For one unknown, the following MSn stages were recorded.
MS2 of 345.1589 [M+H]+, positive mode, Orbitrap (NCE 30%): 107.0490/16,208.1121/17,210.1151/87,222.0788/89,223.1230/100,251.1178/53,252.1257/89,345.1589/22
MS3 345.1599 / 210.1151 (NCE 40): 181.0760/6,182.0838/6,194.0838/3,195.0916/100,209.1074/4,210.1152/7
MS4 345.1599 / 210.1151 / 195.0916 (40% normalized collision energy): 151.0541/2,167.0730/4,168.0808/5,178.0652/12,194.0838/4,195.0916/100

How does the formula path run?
C22H21N2O2+, minus C8H7O2 gives C14H14N2+, minus CH3 gives C13H11N2+
{"formula": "C22H20N2O2", "smiles": "CCn1c2ccccc2c2cc(NC(=O)COc3ccccc3)ccc21", "name": "N-(9-ethyl-9H-carbazol-3-yl)-2-phenoxyacetamide"}
